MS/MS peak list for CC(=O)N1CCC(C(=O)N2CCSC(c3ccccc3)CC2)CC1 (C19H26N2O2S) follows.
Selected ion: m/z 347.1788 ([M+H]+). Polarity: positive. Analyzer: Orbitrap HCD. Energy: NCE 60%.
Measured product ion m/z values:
56.0492:4 84.0804:52 90.0368:6 91.0539:4 112.0754:100 115.0539:15 117.0696:91 126.0910:16
